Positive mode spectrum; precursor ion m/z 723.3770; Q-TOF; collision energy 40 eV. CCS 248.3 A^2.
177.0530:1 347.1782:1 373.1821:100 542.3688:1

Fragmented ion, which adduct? [2M+Na]+. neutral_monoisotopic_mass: 350.1930. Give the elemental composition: C15H25F3N4O2.
